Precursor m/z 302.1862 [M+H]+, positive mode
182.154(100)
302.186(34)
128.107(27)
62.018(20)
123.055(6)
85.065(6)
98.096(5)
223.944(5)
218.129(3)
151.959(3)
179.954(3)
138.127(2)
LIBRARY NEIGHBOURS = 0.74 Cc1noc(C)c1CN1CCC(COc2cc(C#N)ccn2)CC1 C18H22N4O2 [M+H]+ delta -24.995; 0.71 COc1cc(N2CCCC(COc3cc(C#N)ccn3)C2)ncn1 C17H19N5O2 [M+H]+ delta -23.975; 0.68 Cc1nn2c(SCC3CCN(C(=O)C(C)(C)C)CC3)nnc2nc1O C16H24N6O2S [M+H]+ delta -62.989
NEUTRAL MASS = 301.1790
CANDIDATE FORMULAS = C17H23N3O2 (-0.3 ppm), C8H25FN7O2P (-0.7 ppm), C9H25ClFN7O (-1.3 ppm); 10 CHNOPSFCl formulas within 5 ppm
FORMULA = C17H23N3O2
FRAGMENTS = 218.129 C12H16N3O+; 182.154 C11H20NO+; 128.107 C7H14NO+; 98.096 C6H12N+; 85.065 C5H9O+
SMILES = C1CCOC1CN1CCCC(COc2cc(C#N)ccn2)C1
NAME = 2-({1-[(oxolan-2-yl)methyl]piperidin-3-yl}methoxy)pyridine-4-carbonitrile
INSTRUMENT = Orbitrap ID-X
COLLISION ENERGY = NCE 30
